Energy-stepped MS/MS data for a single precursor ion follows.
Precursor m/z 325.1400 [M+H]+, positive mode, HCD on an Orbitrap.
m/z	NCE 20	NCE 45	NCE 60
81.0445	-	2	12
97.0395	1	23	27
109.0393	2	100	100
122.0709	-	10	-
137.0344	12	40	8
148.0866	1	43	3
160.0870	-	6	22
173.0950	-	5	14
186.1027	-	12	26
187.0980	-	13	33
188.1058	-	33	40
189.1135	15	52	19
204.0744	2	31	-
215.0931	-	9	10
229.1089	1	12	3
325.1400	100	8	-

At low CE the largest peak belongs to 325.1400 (C16H17N6O2+); by high CE, 109.0393 (C5H5N2O+) is largest.
Question: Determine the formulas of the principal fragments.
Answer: 229.1089 C12H13N4O+; 215.0931 C11H11N4O+; 189.1135 C10H13N4+; 187.0980 C10H11N4+; 160.0870 C9H10N3+; 137.0344 C6H5N2O2+; 122.0709 C6H8N3+; 109.0393 C5H5N2O+
Question: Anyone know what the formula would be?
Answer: C16H16N6O2
Question: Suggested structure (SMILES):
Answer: Cn1cc(-c2cc(CNC(=O)Cn3ncccc3=O)ccn2)cn1
